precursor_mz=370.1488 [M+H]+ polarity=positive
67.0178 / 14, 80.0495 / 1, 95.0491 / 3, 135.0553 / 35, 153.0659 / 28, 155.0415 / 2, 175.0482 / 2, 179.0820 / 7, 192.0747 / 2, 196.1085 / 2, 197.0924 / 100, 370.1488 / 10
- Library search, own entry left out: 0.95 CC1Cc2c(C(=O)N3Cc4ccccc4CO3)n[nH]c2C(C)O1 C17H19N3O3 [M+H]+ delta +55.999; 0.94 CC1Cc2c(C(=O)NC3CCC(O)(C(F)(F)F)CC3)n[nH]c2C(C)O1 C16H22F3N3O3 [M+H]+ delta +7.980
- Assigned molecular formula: C16H18F3N5O2
- Can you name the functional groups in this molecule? amide; pyrazole; trifluoromethyl
- Give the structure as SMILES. CC1Cc2c(C(=O)N3CCc4[nH]nc(C(F)(F)F)c4C3)n[nH]c2C(C)O1
- MS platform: Orbitrap ID-X
- Energy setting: NCE 20/30/60 merged
